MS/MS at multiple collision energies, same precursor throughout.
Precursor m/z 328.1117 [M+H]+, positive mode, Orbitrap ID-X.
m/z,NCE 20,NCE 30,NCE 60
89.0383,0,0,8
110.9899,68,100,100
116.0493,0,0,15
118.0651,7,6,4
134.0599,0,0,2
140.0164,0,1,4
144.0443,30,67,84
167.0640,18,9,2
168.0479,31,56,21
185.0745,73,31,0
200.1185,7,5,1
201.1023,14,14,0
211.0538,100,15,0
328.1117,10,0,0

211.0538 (C9H11N2O2S+) dominates at low energy and 110.9899 (C5H3OS+) at high energy.
Q: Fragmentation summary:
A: 211.0538 C9H11N2O2S+; 201.1023 C12H13N2O+; 185.0745 C8H13N2OS+; 168.0479 C8H10NOS+; 167.0640 C8H11N2S+; 144.0443 C9H6NO+; 116.0493 C8H6N+; 110.9899 C5H3OS+
Q: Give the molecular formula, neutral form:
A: C17H17N3O2S
Q: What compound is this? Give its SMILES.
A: C(CCNC(=O)c1cc2ccccc2[nH]1)NC(=O)c1cccs1
